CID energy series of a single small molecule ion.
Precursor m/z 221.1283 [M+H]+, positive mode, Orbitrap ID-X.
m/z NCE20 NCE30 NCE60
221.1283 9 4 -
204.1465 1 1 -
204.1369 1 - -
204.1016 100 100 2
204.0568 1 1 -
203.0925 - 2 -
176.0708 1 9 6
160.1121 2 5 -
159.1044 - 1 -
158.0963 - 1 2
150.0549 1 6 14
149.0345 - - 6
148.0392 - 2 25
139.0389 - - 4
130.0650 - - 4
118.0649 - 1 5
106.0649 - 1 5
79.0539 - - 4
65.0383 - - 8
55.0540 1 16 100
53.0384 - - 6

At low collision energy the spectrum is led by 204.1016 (C12H14NO2+); at high energy, 55.0540 (C4H7+) takes over.
- What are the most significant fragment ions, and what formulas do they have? 204.1016 C12H14NO2+, 150.0549 C8H8NO2+, 148.0392 C8H6NO2+, 55.0540 C4H7+
- So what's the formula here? C12H16N2O2
- Putative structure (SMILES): c1(C(=O)O)ccc(N2CCC(N)CC2)cc1
- Which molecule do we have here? 4-(4-aminopiperidin-1-yl)benzoic acid
